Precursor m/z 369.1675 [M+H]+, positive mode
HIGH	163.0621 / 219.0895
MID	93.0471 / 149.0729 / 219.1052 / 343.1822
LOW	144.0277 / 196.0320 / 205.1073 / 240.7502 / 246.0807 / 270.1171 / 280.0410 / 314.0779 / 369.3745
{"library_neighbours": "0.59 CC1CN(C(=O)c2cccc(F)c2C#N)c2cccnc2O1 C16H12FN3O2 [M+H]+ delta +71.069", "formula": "C18H20N6O3", "smiles": "CCN(CC(=O)Nc1ccc(NC(C)=O)cc1)c1ncnc2onc(C)c12", "instrument": "Bruker timsTOF Pro 2", "collision_energy": "stepped 20/40/60 eV", "ccs": "172.1"}
